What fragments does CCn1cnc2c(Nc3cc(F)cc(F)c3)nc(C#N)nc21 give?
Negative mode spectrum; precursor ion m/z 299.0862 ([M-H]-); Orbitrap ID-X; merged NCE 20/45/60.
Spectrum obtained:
major (above 30% of base peak): 299.085
moderate (5-30%): 153.027 243.035 269.038 270.046 271.054
minor (below 5%): 131.023 171.042 177.027 272.074 283.054 284.062
